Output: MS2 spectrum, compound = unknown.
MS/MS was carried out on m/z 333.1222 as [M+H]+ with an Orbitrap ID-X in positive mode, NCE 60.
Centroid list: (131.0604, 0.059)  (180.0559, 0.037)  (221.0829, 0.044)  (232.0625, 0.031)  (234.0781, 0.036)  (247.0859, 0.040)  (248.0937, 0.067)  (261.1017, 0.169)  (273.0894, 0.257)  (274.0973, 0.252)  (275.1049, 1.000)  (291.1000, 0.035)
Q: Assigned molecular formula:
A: C16H12N8O
Q: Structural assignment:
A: Cc1nc2ccc(-n3c(-c4nonc4N)nc4cnccc43)cc2[nH]1
